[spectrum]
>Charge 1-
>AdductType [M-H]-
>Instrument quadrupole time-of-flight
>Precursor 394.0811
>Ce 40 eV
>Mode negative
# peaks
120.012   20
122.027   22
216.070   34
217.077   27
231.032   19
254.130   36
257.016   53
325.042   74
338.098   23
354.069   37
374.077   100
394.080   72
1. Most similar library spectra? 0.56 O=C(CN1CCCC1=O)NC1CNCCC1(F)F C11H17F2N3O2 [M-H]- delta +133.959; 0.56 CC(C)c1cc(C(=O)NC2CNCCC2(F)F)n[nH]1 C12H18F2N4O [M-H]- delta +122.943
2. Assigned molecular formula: C15H20ClF2N3O3S
3. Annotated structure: CC(C)NS(=O)(=O)c1ccc(Cl)c(C(=O)N2CCNCC2C(F)F)c1
4. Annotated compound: 4-chloro-3-[2-(difluoromethyl)piperazine-1-carbonyl]-N-(propan-2-yl)benzene-1-sulfonamide
